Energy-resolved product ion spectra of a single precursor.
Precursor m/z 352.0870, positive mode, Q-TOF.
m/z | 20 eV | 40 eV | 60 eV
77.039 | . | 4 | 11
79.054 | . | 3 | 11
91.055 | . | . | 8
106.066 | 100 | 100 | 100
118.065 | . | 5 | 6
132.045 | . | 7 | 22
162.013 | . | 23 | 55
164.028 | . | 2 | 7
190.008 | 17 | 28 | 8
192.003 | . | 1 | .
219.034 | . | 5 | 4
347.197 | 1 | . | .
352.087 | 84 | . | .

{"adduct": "[M+H]+", "fragments": "190.008 C8H4N3OS+, 162.013 C7H4N3S+, 132.045 C8H6NO+, 106.066 C7H8N+, 79.054 C6H7+, 77.039 C6H5+", "formula": "C17H13N5O2S", "smiles": "O=C1CN(C(=O)c2cnc(-c3ncccn3)s2)Cc2ccccc2N1"}
